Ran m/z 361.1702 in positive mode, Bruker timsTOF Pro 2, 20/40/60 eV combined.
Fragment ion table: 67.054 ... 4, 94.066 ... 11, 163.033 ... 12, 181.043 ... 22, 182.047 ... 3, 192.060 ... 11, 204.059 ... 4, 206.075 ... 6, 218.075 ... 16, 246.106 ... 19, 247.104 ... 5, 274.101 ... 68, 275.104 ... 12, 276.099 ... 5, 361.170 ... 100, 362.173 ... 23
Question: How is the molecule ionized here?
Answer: [M+H]+
Question: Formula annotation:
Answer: C18H24N4O2S
Question: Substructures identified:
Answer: amide; aniline nitrogen; piperidine; morpholine; thiophene; pyrimidine
Question: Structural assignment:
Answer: Cc1sc2ncnc(N3CCCC(C(=O)N4CCOCC4)C3)c2c1C
